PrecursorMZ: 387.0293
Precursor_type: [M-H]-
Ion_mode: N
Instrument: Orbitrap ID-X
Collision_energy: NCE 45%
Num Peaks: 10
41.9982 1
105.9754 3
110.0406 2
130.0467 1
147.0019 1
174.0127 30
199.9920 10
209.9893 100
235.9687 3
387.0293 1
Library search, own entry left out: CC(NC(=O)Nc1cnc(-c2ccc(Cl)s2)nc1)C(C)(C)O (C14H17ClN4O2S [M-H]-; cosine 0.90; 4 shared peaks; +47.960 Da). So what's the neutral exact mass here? 388.0372. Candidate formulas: C15H12ClF3N4OS (-1.7 ppm), C16H10FN4O5P (-1.8 ppm), C22H9FO6 (-4.5 ppm); 116 CHNOPSFCl formulas within 5 ppm. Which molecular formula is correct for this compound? C15H12ClF3N4OS. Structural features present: urea, piperidine, pyrrolidine, thiophene, pyrimidine, trifluoromethyl, aryl chloride. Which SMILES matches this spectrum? O=C(Nc1cnc(-c2ccc(Cl)s2)nc1)N1CC2CC2(C(F)(F)F)C1.
